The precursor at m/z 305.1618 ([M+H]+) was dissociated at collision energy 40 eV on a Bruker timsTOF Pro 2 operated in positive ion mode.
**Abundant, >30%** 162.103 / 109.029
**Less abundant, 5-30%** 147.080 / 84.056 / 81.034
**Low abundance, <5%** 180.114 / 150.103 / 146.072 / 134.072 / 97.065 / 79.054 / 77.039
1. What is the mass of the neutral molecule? 304.1535
2. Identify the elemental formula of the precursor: C15H21N4O3+
3. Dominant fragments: 162.103 C9H12N3+; 109.029 C6H5O2+; 84.056 C3H6N3+
4. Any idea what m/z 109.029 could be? C6H5O2+
5. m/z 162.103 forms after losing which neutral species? C6H9NO3
6. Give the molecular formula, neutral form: C15H20N4O3
7. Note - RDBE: 8
8. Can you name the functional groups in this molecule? amide, alcohol, furan
9. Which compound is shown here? N-{[(1R,2R,4S)-2-hydroxy-4-(4-methyl-4H-1,2,4-triazol-3-yl)cyclopentyl]methyl}-5-methylfuran-3-carboxamide
10. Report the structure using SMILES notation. Cc1cc(C(=O)NCC2CC(c3nncn3C)CC2O)co1
